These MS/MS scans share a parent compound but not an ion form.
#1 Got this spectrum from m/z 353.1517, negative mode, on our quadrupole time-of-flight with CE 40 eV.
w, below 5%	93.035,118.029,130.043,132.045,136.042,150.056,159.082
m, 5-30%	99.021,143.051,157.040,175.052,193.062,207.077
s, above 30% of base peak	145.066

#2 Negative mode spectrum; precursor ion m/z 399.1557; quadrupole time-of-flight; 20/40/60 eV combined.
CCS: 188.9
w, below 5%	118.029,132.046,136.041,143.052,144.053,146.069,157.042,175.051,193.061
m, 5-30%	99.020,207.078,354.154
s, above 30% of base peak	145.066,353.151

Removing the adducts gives 354.1590 from 353.1517 as [M-H]-, 354.1575 from 399.1557 as [M+HCOO]-.
- Which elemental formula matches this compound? C20H22N2O4
- Top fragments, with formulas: from the [M-H]- precursor, 207.077 C10H11N2O3-, 175.052 C9H7N2O2-, 145.066 C10H9O-, 143.051 C10H7O-, 99.021 C3H3N2O2-
- Identify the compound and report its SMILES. COc1ccccc1C(=O)NCC(=O)NC1CCCc2c(O)cccc21
